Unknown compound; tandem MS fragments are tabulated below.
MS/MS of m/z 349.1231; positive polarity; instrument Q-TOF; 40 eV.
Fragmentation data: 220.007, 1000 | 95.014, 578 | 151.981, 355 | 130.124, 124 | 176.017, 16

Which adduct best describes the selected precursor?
[M+H]+
Top-ranked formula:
C17H20N2O4S
Anyone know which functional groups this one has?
amide, furan, thiophene
Write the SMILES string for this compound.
CCN(CC1CCOC1)C(=O)c1ccsc1NC(=O)c1ccco1
